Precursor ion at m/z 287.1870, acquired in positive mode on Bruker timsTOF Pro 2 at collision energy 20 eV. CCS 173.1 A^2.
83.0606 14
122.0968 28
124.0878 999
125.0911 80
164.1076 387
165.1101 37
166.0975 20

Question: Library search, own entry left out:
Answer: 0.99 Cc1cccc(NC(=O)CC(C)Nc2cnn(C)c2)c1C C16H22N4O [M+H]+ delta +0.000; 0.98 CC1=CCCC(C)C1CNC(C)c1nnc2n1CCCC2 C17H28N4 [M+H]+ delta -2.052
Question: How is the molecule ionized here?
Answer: [M+H]+
Question: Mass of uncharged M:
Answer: 286.1794
Question: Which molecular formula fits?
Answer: C16H22N4O
Question: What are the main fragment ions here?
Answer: 164.1076 C10H14NO+; 124.0878 C6H10N3+
Question: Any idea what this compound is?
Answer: N-(2,4-dimethylphenyl)-3-[(1-methyl-1H-pyrazol-4-yl)amino]butanamide
Question: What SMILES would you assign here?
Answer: c1c(C)ccc(NC(=O)CC(C)Nc2cnn(C)c2)c1C
